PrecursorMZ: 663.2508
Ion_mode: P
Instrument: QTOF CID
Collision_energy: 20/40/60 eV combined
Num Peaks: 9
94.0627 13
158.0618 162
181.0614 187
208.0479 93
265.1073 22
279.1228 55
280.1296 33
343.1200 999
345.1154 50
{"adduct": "[2M+Na]+", "neutral_mass": "320.1307", "formula": "C15H20N4O2S", "fragments": "343.1200 C15H20N4NaO2S+; 208.0479 C10H7N3NaO+; 158.0618 C5H13NNaOS+", "groups": "urea; benzene ring; pyrazole", "smiles": "CC(CS(C)=O)N(C)C(=O)Nc1ccn(-c2ccccc2)n1"}
